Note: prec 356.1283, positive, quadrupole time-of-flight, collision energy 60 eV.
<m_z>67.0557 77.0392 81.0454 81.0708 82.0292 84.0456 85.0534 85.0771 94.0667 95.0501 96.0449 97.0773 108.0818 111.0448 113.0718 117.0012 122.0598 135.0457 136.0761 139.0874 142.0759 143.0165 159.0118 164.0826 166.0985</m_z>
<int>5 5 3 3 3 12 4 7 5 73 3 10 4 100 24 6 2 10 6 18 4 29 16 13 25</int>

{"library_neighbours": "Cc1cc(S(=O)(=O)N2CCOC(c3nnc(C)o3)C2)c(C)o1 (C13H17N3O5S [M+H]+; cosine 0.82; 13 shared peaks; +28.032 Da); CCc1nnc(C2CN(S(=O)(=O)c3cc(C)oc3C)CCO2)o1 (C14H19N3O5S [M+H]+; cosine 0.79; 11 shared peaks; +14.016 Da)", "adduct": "[M+H]+", "formula": "C15H21N3O5S", "fragments": "166.0985 C8H12N3O+, 143.0165 C6H7O2S+, 95.0501 C6H7O+", "rdbe": "7", "smiles": "Cc1cc(S(=O)(=O)N2CCOC(c3nnc(C(C)C)o3)C2)c(C)o1"}
